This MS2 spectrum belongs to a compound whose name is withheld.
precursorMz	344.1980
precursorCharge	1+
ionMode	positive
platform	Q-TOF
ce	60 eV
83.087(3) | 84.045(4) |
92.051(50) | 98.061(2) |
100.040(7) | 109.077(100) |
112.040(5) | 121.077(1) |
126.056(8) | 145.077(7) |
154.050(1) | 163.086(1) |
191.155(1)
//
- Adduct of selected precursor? [M+H]+
- Determine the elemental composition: C19H25N3O3
- SMILES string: Cc1ccc(N(C(=O)CCN2C(=O)CCC2=O)C2CCCCC2)nc1
- What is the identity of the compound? N-cyclohexyl-3-(2,5-dioxopyrrolidin-1-yl)-N-(5-methylpyridin-2-yl)propanamide
